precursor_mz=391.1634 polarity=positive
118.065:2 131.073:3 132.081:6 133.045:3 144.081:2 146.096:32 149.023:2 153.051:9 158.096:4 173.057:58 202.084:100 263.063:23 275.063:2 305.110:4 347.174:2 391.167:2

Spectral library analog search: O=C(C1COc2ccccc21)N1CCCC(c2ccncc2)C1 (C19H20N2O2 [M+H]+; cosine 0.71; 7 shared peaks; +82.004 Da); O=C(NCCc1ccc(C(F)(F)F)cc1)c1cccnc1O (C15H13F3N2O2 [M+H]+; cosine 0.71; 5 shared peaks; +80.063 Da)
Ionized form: [M+H]+
Monoisotopic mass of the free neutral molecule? 390.1555
Which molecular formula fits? C21H21F3N2O2
Annotated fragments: 263.063 C13H9F2N2O2+, 202.084 C10H11F3N+, 173.057 C9H8F3+, 158.096 C11H12N+, 153.051 C9H7F2+, 146.096 C10H12N+, 132.081 C9H10N+
Compound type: Organoheterocyclic compounds > Benzoxazines
Structure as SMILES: FC(F)(F)c1ccc(CCN2CCC3(CC2)OC(=O)Nc2ccccc23)cc1
Instrument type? Orbitrap ID-X
CE: NCE 45%
